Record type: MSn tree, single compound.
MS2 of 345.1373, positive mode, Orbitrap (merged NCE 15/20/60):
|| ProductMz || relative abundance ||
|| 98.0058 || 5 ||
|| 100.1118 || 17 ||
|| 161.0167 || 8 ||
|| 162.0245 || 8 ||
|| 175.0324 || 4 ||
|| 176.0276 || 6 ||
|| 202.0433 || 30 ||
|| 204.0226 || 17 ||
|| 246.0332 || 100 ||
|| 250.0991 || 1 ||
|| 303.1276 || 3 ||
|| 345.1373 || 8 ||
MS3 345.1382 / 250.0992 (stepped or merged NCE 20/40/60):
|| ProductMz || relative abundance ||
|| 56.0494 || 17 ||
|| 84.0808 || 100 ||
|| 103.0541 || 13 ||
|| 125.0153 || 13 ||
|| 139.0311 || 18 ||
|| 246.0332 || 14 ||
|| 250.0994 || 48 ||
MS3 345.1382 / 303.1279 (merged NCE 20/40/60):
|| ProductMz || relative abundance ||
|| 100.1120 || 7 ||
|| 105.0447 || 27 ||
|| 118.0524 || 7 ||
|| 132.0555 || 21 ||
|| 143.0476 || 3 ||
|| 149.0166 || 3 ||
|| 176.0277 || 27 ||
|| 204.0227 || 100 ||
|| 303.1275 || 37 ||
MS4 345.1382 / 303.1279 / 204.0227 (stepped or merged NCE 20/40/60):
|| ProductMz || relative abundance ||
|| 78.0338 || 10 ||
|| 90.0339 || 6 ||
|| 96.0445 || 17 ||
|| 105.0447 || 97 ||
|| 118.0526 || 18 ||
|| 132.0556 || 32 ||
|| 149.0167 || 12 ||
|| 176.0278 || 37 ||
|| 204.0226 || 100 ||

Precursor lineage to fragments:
C17H21N4O2S+, minus C2H2O gives C15H19N4OS+, minus C6H13N gives C9H6N3OS+
Adduct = [M+H]+
Formula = C17H20N4O2S
Smiles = CC(=O)Nc1c(-c2ccccn2)nsc1C(=O)N1CCC(C)CC1
Name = N-[5-(4-METHYLPIPERIDINE-1-CARBONYL)-3-(PYRIDIN-2-YL)-1,2-THIAZOL-4-YL]ACETAMIDE
